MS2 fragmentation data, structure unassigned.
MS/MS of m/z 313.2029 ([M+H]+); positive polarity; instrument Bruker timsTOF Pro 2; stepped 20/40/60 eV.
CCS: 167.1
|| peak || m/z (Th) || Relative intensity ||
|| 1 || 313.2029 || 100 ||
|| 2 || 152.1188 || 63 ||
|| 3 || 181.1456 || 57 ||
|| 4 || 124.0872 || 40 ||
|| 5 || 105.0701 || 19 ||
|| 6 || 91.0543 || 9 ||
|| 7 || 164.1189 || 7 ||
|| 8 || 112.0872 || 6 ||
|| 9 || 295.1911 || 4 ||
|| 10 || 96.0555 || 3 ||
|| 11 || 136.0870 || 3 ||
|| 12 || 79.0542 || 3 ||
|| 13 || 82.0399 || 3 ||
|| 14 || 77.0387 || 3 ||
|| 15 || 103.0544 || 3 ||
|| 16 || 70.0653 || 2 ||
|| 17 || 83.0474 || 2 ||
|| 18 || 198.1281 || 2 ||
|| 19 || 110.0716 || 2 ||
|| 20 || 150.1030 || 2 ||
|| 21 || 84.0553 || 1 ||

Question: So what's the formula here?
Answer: C18H24N4O
Question: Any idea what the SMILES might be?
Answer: C(=O)(CCc1ccccc1)N1CCCC(c2nncn2CC)C1
